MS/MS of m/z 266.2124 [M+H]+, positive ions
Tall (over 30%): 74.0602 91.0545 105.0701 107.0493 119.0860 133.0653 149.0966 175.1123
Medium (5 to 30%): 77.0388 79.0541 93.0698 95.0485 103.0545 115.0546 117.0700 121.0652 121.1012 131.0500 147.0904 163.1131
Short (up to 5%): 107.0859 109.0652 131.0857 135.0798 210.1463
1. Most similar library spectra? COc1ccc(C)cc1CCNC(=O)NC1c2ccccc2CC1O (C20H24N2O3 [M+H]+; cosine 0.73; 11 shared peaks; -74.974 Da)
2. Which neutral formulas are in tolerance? C16H27NO2 (+3.6 ppm), C11H28ClN5 (+6.8 ppm), C9H24FN7O (+9.4 ppm); 5 CHNOPSFCl formulas within 10 ppm
3. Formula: C16H27NO2
4. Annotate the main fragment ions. 133.0653 C9H9O+; 119.0860 C9H11+; 105.0701 C8H9+
5. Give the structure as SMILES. CC(C)c1ccc(OCC(O)CNC(C)(C)C)cc1
6. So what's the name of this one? 1-(tert-butylamino)-3-[4-(propan-2-yl)phenoxy]propan-2-ol
7. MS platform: Bruker timsTOF Pro 2
8. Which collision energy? 40 eV
9. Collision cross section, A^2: 171.8
